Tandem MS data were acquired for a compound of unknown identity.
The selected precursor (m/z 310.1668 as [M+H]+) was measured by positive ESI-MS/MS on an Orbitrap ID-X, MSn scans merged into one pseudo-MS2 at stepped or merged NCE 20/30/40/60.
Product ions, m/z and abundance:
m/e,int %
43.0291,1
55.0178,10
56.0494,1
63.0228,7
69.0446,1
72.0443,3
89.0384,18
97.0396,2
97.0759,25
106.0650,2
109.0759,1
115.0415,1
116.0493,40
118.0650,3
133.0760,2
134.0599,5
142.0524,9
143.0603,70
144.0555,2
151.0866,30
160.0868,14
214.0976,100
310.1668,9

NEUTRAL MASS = 309.1590
PRECURSOR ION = C17H20N5O+
FRAGMENTS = 214.0976 C12H12N3O+, 160.0868 C9H10N3+, 151.0866 C8H11N2O+, 143.0603 C9H7N2+, 142.0524 C9H6N2+, 116.0493 C8H6N+, 97.0759 C5H9N2+, 55.0178 C3H3O+
FORMULA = C17H19N5O
RDBE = 11
GROUPS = amide; benzene ring; indole; pyrazole
SMILES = Cc1cc(C)n(CCC(=O)NN=Cc2c[nH]c3ccccc23)n1
